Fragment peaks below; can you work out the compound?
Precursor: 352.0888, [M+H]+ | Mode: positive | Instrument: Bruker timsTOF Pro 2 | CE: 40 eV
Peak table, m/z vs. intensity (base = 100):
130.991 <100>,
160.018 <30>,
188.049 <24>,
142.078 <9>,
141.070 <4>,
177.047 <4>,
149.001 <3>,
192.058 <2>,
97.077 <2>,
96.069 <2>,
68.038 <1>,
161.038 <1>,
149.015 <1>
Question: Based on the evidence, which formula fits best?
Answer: C16H18ClN3O2S
Question: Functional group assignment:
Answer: sulfonamide, benzene ring, pyrazole, aryl chloride
Question: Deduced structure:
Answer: CCn1nccc1S(=O)(=O)N1CC=C(c2ccccc2Cl)CC1
